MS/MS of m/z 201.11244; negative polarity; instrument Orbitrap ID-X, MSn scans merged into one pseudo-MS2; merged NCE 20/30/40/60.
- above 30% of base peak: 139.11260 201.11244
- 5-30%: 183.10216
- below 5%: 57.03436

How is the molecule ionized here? [M-H]-. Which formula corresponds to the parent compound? C10H18O4. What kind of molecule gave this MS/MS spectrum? Fatty acids and conjugates. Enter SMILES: O=C(O)CCCCCCCCC(=O)O. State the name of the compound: sebacic acid.
